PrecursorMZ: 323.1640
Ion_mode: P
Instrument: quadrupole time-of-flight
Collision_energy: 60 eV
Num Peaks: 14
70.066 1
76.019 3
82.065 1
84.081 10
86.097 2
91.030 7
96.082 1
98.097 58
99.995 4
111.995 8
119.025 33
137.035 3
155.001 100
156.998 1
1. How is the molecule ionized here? [M+H]+
2. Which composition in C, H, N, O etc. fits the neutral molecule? C16H23ClN4O
3. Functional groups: tertiary amine; urea; pyridine; piperidine; pyrrolidine; aryl chloride
4. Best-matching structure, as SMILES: O=C(Nc1cncc(Cl)c1)N1CCC(CN2CCCCC2)C1
